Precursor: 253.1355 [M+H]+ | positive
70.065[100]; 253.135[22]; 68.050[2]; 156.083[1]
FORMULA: C13H17FN2O2
PRECURSOR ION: C13H18FN2O2+
RDBE: 6
SMILES: O=C(NCCOc1cccc(F)c1)C1CCCN1
INSTRUMENT: Bruker timsTOF Pro 2
COLLISION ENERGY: stepped 20/40/60 eV
CCS: 157.8
